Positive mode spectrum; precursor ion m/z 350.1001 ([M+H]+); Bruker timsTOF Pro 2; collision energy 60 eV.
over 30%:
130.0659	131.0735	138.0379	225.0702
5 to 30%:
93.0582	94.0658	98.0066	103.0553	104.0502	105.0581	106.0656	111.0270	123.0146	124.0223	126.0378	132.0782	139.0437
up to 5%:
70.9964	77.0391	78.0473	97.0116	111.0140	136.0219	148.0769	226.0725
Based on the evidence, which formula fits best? C16H19N3O2S2
Please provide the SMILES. CNS(=O)(=O)c1ccc2c(c1)CCN2Cc1cnc(C2CC2)s1
What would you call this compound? 1-[(2-cyclopropyl-1,3-thiazol-5-yl)methyl]-N-methyl-2,3-dihydro-1H-indole-5-sulfonamide
